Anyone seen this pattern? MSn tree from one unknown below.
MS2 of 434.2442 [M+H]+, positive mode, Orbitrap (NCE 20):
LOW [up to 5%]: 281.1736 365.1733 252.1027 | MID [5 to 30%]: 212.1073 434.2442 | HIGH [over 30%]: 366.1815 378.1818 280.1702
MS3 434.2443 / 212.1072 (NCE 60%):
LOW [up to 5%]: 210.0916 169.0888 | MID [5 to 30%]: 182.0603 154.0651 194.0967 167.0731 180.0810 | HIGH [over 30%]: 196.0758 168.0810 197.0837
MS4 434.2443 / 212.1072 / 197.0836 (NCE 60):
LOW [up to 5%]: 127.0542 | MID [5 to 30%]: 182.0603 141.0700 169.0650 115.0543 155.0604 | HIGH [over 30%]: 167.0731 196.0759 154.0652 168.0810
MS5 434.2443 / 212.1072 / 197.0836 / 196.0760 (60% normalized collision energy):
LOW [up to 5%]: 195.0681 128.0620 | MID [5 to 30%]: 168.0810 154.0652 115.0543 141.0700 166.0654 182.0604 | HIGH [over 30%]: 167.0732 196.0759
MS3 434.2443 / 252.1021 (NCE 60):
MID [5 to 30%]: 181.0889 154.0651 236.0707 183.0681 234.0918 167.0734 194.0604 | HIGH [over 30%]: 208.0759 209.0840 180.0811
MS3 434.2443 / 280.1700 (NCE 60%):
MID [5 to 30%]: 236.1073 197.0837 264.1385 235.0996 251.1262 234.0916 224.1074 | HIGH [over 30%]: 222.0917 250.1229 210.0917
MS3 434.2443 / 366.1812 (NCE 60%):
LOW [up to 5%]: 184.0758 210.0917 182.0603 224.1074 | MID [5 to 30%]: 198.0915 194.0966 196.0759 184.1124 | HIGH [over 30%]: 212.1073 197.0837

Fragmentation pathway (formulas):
C26H32N3O3+, minus C12H18N2O2 gives C14H14NO+, minus CH3 gives C13H11NO+, minus H gives C13H10NO+
C26H32N3O3+, minus C10H18N2O gives C16H14NO2+
C26H32N3O3+, minus C7H10N2O2 gives C19H22NO+
C26H32N3O3+, minus C5H8 gives C21H24N3O3+
Which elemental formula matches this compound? C26H31N3O3. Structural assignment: CC(C)(C=C)c1[nH]c2cc3c(cc2c1CC1NC(=O)C2CCCN2C1=O)C=CC(C)(C)O3. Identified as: Asperversiamide F.
